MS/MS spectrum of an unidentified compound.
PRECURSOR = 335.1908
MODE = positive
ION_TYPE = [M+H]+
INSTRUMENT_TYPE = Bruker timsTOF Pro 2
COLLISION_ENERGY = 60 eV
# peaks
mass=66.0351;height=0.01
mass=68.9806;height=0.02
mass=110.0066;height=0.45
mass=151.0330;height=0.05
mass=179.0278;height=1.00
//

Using [M+H]+, the arithmetic 335.1908 - 1.0073 gives 334.1835 Da for M.
Mass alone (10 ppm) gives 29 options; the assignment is C17H26N4OS, error +2.4 ppm, RDBE 7.
Major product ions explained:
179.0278 C8H7N2OS+, loss of C9H20N2
151.0330 C7H7N2S+, loss of C10H20N2O
Fragmentation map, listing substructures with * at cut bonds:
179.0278 *C(=O)c1cc2c(C)nn(C)c2s1
151.0330 *c1cc2c(C)nn(C)c2s1
Solution: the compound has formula C17H26N4OS and SMILES O=C(NCC(C)N1CCC(C)CC1)c1cc2c(C)nn(C)c2s1.
